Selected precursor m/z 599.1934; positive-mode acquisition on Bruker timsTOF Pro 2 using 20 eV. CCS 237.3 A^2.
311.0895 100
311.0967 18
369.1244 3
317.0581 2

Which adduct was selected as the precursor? [2M+Na]+. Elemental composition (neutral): C14H13FN4O2.
